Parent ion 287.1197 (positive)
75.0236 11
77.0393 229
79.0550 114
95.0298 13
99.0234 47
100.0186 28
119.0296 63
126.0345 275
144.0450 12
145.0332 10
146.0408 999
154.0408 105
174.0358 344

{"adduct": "[M+H]+", "formula": "C16H15FN2O2", "precursor_ion": "C16H16FN2O2+", "smiles": "C1(NC(=O)c2cc(F)cc3cccnc23)C=CC(CO)C1", "instrument": "Bruker timsTOF Pro 2", "collision_energy": "60 eV", "ccs": "163.3"}
